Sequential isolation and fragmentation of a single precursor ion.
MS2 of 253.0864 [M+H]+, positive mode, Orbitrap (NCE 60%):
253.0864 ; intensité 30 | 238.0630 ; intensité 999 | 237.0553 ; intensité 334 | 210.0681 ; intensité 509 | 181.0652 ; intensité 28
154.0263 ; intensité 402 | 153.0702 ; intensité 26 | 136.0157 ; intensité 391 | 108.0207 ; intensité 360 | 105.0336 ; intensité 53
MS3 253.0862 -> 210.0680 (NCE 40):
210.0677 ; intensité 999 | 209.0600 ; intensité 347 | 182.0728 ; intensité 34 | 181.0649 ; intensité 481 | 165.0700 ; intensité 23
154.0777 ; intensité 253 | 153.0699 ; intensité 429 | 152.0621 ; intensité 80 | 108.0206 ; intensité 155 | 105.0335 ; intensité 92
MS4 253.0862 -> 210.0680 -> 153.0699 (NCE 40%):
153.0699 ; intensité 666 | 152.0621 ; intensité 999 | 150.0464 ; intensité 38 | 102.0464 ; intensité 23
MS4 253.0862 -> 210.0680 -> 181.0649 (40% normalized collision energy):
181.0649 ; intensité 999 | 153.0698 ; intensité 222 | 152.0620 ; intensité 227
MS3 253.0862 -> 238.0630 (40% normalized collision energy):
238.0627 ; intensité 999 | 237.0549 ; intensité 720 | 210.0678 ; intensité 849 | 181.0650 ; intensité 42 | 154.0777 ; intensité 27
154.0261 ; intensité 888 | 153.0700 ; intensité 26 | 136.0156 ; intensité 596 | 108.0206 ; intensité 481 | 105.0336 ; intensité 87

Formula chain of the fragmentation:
C16H13O3+ -(C2H3O)-> C14H10O2+ -(CHO)-> C13H9O+
C16H13O3+ -(CH3)-> C15H10O3+
1. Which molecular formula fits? C16H12O3
2. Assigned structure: COc1cccc2oc(-c3ccccc3)cc(=O)c12
3. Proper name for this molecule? 5-Methoxyflavone
